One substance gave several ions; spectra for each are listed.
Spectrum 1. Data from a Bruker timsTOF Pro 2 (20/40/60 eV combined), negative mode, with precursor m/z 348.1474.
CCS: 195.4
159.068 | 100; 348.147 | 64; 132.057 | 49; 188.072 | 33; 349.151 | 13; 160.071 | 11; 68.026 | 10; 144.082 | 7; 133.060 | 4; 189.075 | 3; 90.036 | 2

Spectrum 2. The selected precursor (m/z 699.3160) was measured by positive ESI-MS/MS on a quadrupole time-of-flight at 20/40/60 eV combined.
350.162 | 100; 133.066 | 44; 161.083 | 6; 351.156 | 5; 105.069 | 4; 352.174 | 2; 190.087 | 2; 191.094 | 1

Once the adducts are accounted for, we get 349.1547 from 348.1474 as [M-H]-; 349.1544 from 699.3160 as [2M+H]+.
{"formula": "C19H19N5O2", "fragments": "from the [M-H]- precursor, 188.072 C11H10NO2-, 159.068 C8H7N4-, 144.082 C10H10N-, 68.026 C2H2N3-", "smiles": "Cc1cc(C)cc(C(=O)NCC(=O)Nc2cccc(-n3cnnc3)c2)c1"}
